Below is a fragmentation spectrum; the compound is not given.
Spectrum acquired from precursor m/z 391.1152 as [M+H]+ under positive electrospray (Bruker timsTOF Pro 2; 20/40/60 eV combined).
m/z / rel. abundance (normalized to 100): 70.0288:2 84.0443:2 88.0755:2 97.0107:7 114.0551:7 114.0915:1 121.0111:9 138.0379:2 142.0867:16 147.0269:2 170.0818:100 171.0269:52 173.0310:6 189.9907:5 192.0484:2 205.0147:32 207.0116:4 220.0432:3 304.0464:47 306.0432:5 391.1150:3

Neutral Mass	390.1072
Precursor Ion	C19H23N2O3S2+
Fragments	304.0464 C15H14NO2S2+, 205.0147 C11H9S2+, 170.0818 C8H12NO3+
Neutral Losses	C4H9NO (morpholine) to 304.0464
Formula	C19H22N2O3S2
Rdbe	10
Groups	amide, morpholine, thiophene
Smiles	O=C(CCC(=O)N1CCc2sccc2C1c1cccs1)N1CCOCC1
